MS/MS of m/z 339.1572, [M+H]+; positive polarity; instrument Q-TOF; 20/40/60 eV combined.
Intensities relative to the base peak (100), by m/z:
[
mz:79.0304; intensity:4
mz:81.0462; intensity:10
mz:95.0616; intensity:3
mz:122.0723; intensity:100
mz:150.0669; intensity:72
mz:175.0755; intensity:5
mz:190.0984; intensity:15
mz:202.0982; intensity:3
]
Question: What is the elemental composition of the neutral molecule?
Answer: C17H18N6O2
Question: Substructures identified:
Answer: amide; methoxy; aniline nitrogen; benzene ring; pyrazole
Question: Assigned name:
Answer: N-[3-(2-methoxyphenyl)-1H-pyrazol-5-yl]-2-[methyl(pyrazin-2-yl)amino]acetamide
Question: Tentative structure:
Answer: COc1ccccc1-c1cc(NC(=O)CN(C)c2cnccn2)[nH]n1
